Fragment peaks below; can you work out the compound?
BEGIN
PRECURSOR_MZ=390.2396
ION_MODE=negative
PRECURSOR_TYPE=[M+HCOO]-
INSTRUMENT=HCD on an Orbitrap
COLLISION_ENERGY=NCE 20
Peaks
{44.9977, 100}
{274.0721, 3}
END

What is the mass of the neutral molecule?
345.2416
Parent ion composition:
C21H32N3O4-
Composition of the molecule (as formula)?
C20H31N3O2
Functional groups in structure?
alcohol; tertiary amine; urea; benzene ring; piperidine
Please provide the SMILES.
CC1(O)CCCN(C(=O)NC2CCN(CCc3ccccc3)CC2)C1
